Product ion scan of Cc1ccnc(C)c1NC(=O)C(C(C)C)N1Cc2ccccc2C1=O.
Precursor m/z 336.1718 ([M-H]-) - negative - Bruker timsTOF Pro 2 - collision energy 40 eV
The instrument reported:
mz  rel_int  assignment
121.0771  999  C7H9N2-
132.0464  262  C8H6NO-
145.0425  112
147.0569  113  C8H7N2O-
Ion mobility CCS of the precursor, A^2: 183.8
